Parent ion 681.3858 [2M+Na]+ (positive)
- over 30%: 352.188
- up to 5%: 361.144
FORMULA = C20H27NO3
FRAGMENTS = 352.188 C20H27NNaO3+
INSTRUMENT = Bruker timsTOF Pro 2
COLLISION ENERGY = 40 eV
CCS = 258.8
